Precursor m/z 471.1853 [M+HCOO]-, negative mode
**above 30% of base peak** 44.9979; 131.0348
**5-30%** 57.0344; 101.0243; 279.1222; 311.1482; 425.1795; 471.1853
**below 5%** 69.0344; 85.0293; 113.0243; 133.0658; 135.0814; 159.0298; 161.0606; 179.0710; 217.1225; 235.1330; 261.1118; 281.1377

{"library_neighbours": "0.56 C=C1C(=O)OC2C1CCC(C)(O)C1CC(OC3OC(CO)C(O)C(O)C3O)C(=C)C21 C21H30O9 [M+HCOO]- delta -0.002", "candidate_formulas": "C15H31N4O8P (-2.0 ppm), C15H28F2N6O4S (+2.4 ppm), C11H28F2N6O9 (-3.5 ppm), C21H30O9 (-4.4 ppm), C17H26F4N4O4 (-4.5 ppm); 75 CHNOPSFCl formulas within 5 ppm", "formula": "C21H30O9", "fragments": "425.1795 C21H29O9-, 131.0348 C5H7O4-, 44.9979 CHO2-", "groups": "ester; aldehyde; alcohol; methoxy", "smiles": "C=C(C(=O)OC1CC2(C)C(O)CCC(C=O)C2C(O)C1C(=C)C(=O)OC)C(O)CO", "instrument": "Orbitrap ID-X, MSn scans merged into one pseudo-MS2", "collision_energy": "stepped or merged NCE 15/20/40/60"}
